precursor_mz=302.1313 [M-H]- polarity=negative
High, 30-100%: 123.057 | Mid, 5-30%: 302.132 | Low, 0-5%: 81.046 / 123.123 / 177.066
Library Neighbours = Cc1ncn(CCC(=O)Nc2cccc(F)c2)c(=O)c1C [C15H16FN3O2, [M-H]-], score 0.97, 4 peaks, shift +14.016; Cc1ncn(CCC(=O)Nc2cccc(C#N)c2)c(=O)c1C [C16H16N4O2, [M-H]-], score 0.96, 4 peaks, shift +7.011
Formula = C16H18FN3O2
Precursor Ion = C16H17FN3O2-
Groups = amide; benzene ring; pyrimidine; aryl fluoride
Smiles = Cc1ccc(F)cc1NC(=O)CCn1cnc(C)c(C)c1=O
Instrument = Bruker timsTOF Pro 2
Collision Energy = stepped 20/40/60 eV
Ccs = 174.1
